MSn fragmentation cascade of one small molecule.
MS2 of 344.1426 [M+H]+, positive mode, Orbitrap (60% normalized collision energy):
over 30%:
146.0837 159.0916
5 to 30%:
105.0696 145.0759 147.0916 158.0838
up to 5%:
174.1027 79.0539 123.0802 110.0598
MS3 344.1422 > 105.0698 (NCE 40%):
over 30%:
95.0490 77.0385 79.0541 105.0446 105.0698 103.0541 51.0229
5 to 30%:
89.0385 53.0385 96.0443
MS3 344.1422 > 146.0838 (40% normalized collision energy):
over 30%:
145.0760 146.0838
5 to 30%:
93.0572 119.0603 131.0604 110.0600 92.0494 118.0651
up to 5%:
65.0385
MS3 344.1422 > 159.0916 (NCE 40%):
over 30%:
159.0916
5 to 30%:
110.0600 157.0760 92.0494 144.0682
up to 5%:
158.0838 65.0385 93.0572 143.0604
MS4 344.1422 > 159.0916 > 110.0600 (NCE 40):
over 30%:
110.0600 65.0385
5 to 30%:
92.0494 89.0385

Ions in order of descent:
C18H22N3O2S+ -(C10H13N3O2S)-> C8H9+
C18H22N3O2S+ -(C9H12NO2S)-> C9H10N2+
C18H22N3O2S+ -(C8H11NO2S)-> C10H11N2+
Q: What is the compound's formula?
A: C18H21N3O2S
Q: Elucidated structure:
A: Cc1ccc(S(=O)(=O)NCCc2cn3cccc(C)c3n2)c(C)c1
